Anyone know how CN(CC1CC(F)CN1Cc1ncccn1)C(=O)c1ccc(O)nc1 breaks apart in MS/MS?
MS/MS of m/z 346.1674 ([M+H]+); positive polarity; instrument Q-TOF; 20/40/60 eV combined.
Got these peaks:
# Peak m/z, INTENSITY, ion
80.0506, 8, 
81.0455, 5, 
81.0579, 5, 
94.0617, 12, 
107.0613, 11, 
122.0245, 20, C6H4NO2+
157.0770, 4, C7H10FN2O+
174.1033, 25, 
194.1096, 51, C10H13FN3+
225.1517, 7, C11H18FN4+
326.1623, 8, C17H20N5O2+
346.1679, 100, C17H21FN5O2+
CCS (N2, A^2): 178.4
